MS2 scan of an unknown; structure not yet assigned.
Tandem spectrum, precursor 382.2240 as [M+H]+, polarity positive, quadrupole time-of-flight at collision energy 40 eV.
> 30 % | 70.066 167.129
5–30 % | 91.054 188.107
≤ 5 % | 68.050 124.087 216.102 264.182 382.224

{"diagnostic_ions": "91.054 = benzyl/tropylium, 70.066 = pyrrolinium (proline/pyrrolidine immonium)", "formula": "C21H27N5O2", "rdbe": "11", "groups": "amide; aniline nitrogen; benzene ring; piperazine; pyrrolidine; imidazole", "smiles": "O=C(C1CCCN1C(=O)Cc1ccccc1)N1CCN(c2nccn2C)CC1"}
